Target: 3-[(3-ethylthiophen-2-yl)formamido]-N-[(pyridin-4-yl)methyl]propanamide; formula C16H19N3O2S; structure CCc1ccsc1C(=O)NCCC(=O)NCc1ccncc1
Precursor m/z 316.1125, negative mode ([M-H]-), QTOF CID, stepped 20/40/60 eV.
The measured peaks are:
picco 316.113: 100 C16H18N3O2S-,
picco 204.078: 64 C10H10N3O2-,
picco 161.072: 49 C9H9N2O-,
picco 149.072: 37 C8H9N2O-,
picco 154.033: 14 C7H8NOS-,
picco 78.034: 11 C5H4N-
Collision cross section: 175.6
